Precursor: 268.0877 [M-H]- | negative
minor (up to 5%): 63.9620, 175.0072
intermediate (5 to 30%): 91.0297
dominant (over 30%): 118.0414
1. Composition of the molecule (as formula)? C10H15N5O2S
2. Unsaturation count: 6
3. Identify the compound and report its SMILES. CCN(C)S(=O)(=O)NCc1nnc2ccccn12
4. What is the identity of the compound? ethyl(methyl)[({[1,2,4]triazolo[4,3-a]pyridin-3-yl}methyl)sulfamoyl]amine
5. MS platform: Bruker timsTOF Pro 2
6. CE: 40 eV
7. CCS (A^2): 159.9
